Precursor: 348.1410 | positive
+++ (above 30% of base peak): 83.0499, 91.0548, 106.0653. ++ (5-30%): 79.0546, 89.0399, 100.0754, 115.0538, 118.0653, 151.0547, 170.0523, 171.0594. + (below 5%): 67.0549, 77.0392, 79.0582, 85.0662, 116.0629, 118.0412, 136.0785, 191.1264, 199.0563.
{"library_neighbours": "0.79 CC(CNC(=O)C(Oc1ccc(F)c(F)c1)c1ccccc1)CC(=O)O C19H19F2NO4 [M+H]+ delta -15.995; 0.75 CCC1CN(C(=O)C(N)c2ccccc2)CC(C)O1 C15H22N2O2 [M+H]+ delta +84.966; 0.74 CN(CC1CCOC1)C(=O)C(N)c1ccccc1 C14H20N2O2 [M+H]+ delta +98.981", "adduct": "[M+H]+", "formula": "C19H19F2NO3", "fragments": "171.0594 C12H8F+, 170.0523 C12H7F+, 118.0653 C8H8N+, 106.0653 C7H8N+, 100.0754 C5H10NO+, 91.0548 C7H7+, 83.0499 C5H7O+, 79.0546 C6H7+", "diagnostic_ions": "91.0548 = benzyl/tropylium", "smiles": "O=C(NC1CCOCC1)C(Oc1ccc(F)c(F)c1)c1ccccc1", "instrument": "Bruker timsTOF Pro 2", "collision_energy": "60 eV", "ccs": "267.9"}
